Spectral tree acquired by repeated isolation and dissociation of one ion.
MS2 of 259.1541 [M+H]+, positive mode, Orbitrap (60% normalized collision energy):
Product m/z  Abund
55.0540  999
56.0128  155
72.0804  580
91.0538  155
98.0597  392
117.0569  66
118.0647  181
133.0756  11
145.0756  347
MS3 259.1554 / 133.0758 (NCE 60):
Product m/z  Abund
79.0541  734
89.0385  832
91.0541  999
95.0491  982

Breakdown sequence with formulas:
C14H19N4O+, minus C6H10N2O gives C8H9N2+
What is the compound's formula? C14H18N4O. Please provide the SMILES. O=C(NCCc1ccc2cn[nH]c2c1)N1CCCC1.
